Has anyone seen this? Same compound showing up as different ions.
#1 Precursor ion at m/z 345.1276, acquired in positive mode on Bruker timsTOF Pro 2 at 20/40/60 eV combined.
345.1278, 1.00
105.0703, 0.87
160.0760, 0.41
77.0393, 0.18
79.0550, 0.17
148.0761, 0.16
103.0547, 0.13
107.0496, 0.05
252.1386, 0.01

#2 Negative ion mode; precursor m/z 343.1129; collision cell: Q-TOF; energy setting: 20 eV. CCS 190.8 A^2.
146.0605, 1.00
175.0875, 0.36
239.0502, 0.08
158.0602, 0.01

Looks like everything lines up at 344.1203 from 345.1276 as [M+H]+, 344.1202 from 343.1129 as [M-H]- neutral.
Suggest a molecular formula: C18H20N2O3S. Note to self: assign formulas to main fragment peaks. from the [M+H]+ precursor, 160.0760 C10H10NO+, 148.0761 C9H10NO+, 105.0703 C8H9+, 79.0550 C6H7+, 77.0393 C6H5+. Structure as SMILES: Cc1cccc2oc(CCNS(=O)(=O)CCc3ccccc3)nc12.
